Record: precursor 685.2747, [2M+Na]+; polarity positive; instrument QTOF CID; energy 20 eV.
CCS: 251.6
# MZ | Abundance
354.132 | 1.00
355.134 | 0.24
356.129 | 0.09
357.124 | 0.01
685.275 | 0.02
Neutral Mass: 331.1420
Formula: C18H21NO5
Fragments: 354.132 C18H21NNaO5+
